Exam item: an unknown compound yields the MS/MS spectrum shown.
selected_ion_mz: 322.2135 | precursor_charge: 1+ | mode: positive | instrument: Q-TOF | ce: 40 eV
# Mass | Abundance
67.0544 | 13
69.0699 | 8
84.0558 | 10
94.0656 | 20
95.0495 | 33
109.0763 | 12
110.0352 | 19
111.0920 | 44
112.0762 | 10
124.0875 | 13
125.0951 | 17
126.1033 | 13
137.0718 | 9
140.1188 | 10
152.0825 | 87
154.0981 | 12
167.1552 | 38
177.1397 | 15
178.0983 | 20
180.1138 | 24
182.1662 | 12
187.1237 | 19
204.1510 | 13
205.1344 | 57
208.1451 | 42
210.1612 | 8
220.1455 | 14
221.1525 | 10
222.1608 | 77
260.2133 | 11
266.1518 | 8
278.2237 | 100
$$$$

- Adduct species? [M+H]+
- Predicted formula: C17H27N3O3
- Putative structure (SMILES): CC(C)Cn1ncc(NC(=O)C2(C(=O)O)CCCC2)c1C(C)C
- Molecule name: 1-{[1-(2-methylpropyl)-5-(propan-2-yl)-1H-pyrazol-4-yl]carbamoyl}cyclopentane-1-carboxylic acid
